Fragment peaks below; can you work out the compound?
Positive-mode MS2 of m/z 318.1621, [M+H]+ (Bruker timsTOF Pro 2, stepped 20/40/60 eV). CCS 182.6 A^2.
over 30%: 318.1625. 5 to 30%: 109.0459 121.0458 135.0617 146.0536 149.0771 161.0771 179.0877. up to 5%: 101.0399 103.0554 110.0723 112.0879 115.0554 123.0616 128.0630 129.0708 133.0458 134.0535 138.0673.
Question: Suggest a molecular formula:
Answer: C17H20FN3O2
Question: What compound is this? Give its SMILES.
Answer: CCn1cc(NC(=O)C2(c3cccc(F)c3)CCOCC2)cn1
